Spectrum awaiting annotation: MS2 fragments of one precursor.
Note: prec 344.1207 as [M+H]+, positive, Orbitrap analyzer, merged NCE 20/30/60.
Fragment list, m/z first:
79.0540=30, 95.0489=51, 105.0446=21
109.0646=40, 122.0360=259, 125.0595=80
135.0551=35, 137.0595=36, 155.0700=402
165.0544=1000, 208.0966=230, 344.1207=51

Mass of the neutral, [M+H]+ basis: 344.1207 - 1.0073 = 343.1134 Da
38 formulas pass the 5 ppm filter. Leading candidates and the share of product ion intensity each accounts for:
C9H17F3N7O2P +0.2 ppm, 100%
C12H17N5O7 +1.8 ppm, 100%
C13H13N9O3 -2.1 ppm, 100%
C15H16F3N3O3 -2.8 ppm, 100%
The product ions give C15H16F3N3O3 and C12H17N5O7 the same support; formula: C15H16F3N3O3 (-2.8 ppm, RDBE 8).
Reading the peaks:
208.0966 C11H14NO3+, loss of C4H3F3N2
165.0544 C9H9O3+, loss of C6H8F3N3
125.0595 C7H9O2+, loss of C8H8F3N3O
109.0646 C7H9O+, loss of C8H8F3N3O2
95.0489 C6H7O+, loss of C9H10F3N3O2
Pieces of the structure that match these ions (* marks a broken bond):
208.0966 *CCNC(=O)c1cc(OC)cc(OC)c1
165.0544 *C(=O)c1cc(OC)cc(OC)c1
What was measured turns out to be COc1cc(OC)cc(C(=O)NCCn2ccc(C(F)(F)F)n2)c1, i.e. C15H16F3N3O3.
